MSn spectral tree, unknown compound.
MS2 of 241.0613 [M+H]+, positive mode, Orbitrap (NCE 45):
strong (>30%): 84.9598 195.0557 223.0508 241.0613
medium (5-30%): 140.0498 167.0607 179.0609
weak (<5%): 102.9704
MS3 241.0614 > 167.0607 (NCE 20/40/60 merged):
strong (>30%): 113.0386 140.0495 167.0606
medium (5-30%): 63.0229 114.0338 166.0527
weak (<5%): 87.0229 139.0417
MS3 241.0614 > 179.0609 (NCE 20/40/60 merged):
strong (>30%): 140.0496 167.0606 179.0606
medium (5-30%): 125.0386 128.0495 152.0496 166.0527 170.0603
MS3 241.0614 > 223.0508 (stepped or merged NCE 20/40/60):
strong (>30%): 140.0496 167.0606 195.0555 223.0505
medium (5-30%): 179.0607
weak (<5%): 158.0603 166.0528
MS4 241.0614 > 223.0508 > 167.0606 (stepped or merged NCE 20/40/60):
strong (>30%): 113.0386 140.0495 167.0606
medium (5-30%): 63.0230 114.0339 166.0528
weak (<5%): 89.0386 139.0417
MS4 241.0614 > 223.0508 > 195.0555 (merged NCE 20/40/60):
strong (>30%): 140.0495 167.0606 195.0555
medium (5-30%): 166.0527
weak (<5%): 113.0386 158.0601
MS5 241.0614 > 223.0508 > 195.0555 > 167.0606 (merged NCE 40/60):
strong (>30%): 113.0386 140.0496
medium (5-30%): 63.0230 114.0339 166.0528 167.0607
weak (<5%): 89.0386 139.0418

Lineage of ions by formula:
C13H9N2O3+ -(C2H2O3)-> C11H7N2+
C13H9N2O3+ -(CH2O3)-> C12H7N2+
C13H9N2O3+ -(H2O)-> C13H7N2O2+ -(C2O2)-> C11H7N2+
C13H9N2O3+ -(H2O)-> C13H7N2O2+ -(CO)-> C12H7N2O+ -(CO)-> C11H7N2+
Elemental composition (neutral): C13H8N2O3. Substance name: 1,4-DPCA. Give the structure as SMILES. O=C(O)c1c[nH]c2c(ccc3cccnc32)c1=O.
